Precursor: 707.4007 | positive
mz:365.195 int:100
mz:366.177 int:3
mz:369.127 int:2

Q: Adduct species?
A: [2M+Na]+
Q: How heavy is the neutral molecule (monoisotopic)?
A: 342.2056
Q: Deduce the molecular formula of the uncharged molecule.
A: C19H26N4O2
Q: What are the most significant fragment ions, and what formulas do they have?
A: 365.195 C19H26N4NaO2+
Q: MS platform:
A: Bruker timsTOF Pro 2
Q: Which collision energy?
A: 20 eV
Q: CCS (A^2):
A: 260.6
